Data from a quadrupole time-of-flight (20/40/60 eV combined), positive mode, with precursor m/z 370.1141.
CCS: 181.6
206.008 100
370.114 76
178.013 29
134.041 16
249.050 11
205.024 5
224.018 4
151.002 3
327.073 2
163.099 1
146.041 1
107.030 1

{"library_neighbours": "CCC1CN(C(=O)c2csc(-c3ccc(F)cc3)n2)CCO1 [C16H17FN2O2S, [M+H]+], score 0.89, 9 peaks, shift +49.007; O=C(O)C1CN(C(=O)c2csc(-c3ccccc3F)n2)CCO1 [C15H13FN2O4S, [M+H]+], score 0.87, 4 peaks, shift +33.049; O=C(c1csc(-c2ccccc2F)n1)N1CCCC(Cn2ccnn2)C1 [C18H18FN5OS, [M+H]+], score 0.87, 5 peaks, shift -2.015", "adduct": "[M+H]+", "neutral_mass": "369.1060", "formula": "C18H16FN5OS", "fragments": "249.050 C12H10FN2OS+, 206.008 C10H5FNOS+, 178.013 C9H5FNS+", "smiles": "O=C(c1csc(-c2ccc(F)cc2)n1)N1CCN(c2cnccn2)CC1"}
